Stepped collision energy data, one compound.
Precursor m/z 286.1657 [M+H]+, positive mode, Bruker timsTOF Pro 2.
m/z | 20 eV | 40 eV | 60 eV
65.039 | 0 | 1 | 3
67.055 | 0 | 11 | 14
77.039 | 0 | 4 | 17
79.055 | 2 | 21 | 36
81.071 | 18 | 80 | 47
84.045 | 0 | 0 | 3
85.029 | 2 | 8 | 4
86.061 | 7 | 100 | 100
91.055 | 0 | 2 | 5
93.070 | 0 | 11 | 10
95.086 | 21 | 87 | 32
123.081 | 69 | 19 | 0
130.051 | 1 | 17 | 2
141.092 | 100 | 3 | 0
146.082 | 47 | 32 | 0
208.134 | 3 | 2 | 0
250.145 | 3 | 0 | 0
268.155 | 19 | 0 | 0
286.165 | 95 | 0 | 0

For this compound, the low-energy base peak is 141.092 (C8H13O2+) and the high-energy base peak is 86.061 (C4H8NO+).
{"fragments": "268.155 C14H22NO4+, 146.082 C6H12NO3+, 141.092 C8H13O2+, 130.051 C5H8NO3+, 123.081 C8H11O+, 95.086 C7H11+, 93.070 C7H9+, 86.061 C4H8NO+", "formula": "C14H23NO5", "smiles": "CC1CCC(CCC(=O)N2CCOCC2CC(=O)O)O1", "name": "2-{4-[3-(5-methyloxolan-2-yl)propanoyl]morpholin-3-yl}acetic acid"}
